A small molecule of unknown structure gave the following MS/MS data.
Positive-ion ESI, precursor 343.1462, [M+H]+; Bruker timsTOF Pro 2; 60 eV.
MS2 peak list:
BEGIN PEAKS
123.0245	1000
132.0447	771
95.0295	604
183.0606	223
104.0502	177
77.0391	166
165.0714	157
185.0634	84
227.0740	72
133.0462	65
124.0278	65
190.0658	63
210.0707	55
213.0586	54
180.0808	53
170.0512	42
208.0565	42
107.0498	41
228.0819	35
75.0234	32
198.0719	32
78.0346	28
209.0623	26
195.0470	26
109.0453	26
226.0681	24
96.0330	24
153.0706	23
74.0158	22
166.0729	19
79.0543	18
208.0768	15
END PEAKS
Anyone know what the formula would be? C19H19FN2O3
Give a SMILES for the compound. c1ccc(C(=O)Nc2cccc(CNC(=O)C3(O)CCC3)c2)cc1F
What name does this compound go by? 3-fluoro-N-(3-{[(1-hydroxycyclobutyl)formamido]methyl}phenyl)benzamide
